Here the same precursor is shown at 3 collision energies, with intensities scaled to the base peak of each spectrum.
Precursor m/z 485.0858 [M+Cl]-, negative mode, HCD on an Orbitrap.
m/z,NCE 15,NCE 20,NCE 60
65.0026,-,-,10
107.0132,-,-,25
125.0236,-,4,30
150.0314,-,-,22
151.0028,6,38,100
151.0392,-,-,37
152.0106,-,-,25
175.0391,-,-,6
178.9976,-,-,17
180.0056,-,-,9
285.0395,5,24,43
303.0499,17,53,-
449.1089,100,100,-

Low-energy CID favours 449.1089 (C21H21O11-), whereas high-energy CID favours 151.0028 (C7H3O4-).
1. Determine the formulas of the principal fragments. 449.1089 C21H21O11-; 285.0395 C15H9O6-; 178.9976 C8H3O5-; 152.0106 C7H4O4-; 151.0392 C8H7O3-; 151.0028 C7H3O4-; 150.0314 C8H6O3-; 125.0236 C6H5O3-
2. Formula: C21H22O11
3. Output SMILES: CC1OC(OC2C(=O)c3c(O)cc(O)cc3OC2c2ccc(O)c(O)c2)C(O)C(O)C1O
